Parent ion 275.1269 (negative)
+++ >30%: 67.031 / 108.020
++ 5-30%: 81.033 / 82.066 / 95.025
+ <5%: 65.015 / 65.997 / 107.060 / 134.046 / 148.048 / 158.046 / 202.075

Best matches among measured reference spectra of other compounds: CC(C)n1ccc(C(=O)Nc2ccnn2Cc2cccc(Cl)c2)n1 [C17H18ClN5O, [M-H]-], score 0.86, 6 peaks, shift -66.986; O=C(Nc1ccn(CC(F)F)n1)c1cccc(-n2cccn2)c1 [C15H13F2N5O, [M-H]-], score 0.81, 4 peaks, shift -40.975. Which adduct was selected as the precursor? [M-H]-. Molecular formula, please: C12H16N6O2. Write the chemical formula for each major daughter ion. 158.046 C7H4N5-; 108.020 C4H2N3O-; 95.025 C4H3N2O-; 67.031 C3H3N2-; 65.015 C3HN2-. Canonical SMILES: CC(C)n1nccc1C(=O)Nc1cnn(CC(N)=O)c1. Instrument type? Bruker timsTOF Pro 2. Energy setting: 60 eV. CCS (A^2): 169.0.
